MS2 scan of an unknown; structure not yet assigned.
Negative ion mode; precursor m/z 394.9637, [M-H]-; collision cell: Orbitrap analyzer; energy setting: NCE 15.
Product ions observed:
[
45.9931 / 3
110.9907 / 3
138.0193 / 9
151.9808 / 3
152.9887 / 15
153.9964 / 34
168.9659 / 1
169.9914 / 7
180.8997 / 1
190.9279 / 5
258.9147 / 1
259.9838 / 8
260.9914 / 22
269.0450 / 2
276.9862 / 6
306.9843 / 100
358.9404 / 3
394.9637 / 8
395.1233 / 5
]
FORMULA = C14H8N2O8S2
GROUPS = carboxylic acid, nitro, benzene ring
SMILES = O=C(O)c1cc(SSc2ccc([N+](=O)[O-])c(C(=O)O)c2)ccc1[N+](=O)[O-]
